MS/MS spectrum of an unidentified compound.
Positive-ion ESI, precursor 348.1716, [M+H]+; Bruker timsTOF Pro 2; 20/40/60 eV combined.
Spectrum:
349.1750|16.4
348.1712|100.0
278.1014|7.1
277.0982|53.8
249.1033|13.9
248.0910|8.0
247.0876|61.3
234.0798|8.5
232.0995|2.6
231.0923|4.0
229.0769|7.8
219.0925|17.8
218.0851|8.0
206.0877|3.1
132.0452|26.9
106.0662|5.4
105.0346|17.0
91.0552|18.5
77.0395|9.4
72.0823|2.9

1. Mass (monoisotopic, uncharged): 347.1634
2. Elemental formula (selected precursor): C21H22N3O2+
3. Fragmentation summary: 277.0982 C17H13N2O2+; 247.0876 C16H11N2O+; 219.0925 C15H11N2+; 132.0452 C8H6NO+; 91.0552 C7H7+
4. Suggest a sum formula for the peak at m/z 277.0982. C17H13N2O2+
5. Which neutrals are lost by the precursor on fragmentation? C4H9N (pyrrolidine) to 277.0982
6. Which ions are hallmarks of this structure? 91.0552 = benzyl/tropylium, 77.0395 = phenyl
7. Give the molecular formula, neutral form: C21H21N3O2
8. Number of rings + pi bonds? 13
9. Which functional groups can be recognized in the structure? amide; tertiary amine; benzene ring; pyrrolidine
10. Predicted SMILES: O=C(Nc1ccccc1CN1CCCC1)c1cc(-c2ccccc2)on1
